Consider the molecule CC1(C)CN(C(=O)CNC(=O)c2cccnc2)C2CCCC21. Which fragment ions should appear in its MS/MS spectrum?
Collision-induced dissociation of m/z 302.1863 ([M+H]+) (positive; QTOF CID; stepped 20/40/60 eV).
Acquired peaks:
strong (>30%): 106.0292 135.0558 140.1441 302.1869
medium (5-30%): 78.0347 79.0420 107.0609 152.1441 163.0509 284.1766
Collision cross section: 186.1
